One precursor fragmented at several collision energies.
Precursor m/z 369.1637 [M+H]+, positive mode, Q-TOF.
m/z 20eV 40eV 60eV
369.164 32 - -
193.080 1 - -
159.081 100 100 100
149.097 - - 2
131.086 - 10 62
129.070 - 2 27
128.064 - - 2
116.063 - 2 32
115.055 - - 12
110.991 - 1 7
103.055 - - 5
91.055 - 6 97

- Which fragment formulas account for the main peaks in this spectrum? 159.081 C11H11O+, 131.086 C10H11+, 129.070 C10H9+, 116.063 C9H8+, 115.055 C9H7+, 91.055 C7H7+
- Which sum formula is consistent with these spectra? C21H24N2O2S
- Assigned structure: C(=O)(c1cccs1)N1CCCN(C(=O)c2ccc3c(c2)CCCC3)CC1
